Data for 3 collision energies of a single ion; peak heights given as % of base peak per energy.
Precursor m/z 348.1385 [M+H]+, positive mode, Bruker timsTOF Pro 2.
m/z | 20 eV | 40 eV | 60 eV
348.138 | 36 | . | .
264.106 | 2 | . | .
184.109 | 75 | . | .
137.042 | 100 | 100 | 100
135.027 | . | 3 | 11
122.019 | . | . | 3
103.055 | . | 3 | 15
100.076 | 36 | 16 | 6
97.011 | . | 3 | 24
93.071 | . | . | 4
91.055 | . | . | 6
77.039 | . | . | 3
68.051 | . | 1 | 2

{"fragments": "184.109 C8H14N3O2+; 137.042 C8H9S+; 135.027 C8H7S+; 100.076 C5H10NO+; 97.011 C5H5S+", "formula": "C17H21N3O3S", "smiles": "COC1CC(c2nc(C)no2)N(C(=O)C2CCCc3sccc32)C1"}
